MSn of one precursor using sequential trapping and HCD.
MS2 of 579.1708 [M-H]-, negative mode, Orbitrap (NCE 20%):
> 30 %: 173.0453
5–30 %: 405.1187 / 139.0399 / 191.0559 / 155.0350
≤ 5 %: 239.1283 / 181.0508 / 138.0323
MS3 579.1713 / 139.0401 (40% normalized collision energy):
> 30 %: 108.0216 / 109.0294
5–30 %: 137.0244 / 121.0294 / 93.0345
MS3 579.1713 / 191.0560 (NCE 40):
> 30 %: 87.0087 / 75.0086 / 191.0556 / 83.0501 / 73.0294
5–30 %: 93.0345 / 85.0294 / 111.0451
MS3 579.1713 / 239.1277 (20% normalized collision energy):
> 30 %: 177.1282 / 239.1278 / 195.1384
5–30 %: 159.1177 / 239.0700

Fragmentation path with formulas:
C27H31O14-, minus C20H24O11 gives C7H7O3-
C27H31O14-, minus C20H20O8 gives C7H11O6-
C27H31O14-, minus C14H12O10 gives C13H19O4-
formula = C27H32O14
class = Carbohydrates and carbohydrate conjugates
smiles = O=C(OCC1OC(Oc2ccc(O)cc2COC(=O)C2(O)C(O)CCC(O)C2O)C(O)C(O)C1O)c1ccccc1
